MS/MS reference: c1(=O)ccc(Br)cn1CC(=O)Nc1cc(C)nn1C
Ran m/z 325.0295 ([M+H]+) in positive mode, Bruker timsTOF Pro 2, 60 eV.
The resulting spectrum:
strong (>30%): 78.034 [C5H4N+] 79.042 [C5H5N+] 97.064 112.088 [C5H10N3+] 157.961 [C5H5BrN+]
medium (5-30%): 95.061 [C5H7N2+] 96.056 [C4H6N3+] 155.945 [C5H3BrN+] 185.956 [C6H5BrNO+]
weak (<5%): 68.048 [C4H6N+] 71.060 81.045 [C4H5N2+] 85.076 124.088 [C6H10N3+] 138.067 [C6H8N3O+]
Collision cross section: 166.2
